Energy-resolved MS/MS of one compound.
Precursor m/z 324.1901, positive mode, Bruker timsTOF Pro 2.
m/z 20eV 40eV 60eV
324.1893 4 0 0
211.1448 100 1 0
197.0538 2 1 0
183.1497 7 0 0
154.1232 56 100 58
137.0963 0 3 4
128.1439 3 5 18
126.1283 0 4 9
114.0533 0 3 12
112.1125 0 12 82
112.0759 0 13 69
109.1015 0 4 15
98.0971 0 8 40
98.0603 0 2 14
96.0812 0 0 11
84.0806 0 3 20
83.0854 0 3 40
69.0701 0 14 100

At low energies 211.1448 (C11H19N2O2+) dominates the spectrum; 69.0701 (C5H9+) does so at high energies.
1. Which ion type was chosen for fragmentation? [M+H]+
2. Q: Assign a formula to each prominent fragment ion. 211.1448 C11H19N2O2+; 154.1232 C9H16NO+; 128.1439 C8H18N+; 114.0533 C3H7F3N+; 112.1125 C7H14N+; 112.0759 C6H10NO+; 109.1015 C8H13+; 98.0971 C6H12N+
3. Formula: C14H24F3N3O2
4. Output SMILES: CC(C)C1CCN(C(=O)NCC(=O)N(C)CC(F)(F)F)CC1
